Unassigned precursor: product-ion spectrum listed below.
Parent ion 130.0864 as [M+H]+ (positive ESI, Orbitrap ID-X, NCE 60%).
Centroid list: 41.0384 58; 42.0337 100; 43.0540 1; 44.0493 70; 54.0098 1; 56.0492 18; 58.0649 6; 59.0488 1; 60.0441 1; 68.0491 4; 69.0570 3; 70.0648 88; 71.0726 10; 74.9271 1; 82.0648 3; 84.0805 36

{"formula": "C6H11NO2", "smiles": "CN(CC(=O)O)C1CC1"}
